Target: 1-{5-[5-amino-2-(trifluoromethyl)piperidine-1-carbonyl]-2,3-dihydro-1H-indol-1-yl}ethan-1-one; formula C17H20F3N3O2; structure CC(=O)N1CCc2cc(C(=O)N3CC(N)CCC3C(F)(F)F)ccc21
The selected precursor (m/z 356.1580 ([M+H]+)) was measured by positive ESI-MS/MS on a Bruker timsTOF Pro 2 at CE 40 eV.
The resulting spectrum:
Abundant [> 30 %]: 146.061 188.071 [C11H10NO2+] | Less abundant [5–30 %]: 118.065 [C8H8N+]
